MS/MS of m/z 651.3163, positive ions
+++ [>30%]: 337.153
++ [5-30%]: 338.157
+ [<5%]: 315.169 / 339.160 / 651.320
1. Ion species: [2M+Na]+
2. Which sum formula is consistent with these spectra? C18H22N2O3
3. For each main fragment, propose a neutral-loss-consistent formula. 337.153 C18H22N2NaO3+
4. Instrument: Bruker timsTOF Pro 2
5. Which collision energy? 20/40/60 eV combined
6. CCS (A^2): 259.0
